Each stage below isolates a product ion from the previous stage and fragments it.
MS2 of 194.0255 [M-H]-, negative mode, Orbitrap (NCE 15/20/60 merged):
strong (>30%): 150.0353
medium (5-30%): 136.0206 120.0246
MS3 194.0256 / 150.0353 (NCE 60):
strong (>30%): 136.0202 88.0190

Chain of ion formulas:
C9H5FNO3-, minus CO2 gives C8H5FNO-
{"formula": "C9H6FNO3", "smiles": "O=C(O)Cc1noc2ccc(F)cc12"}
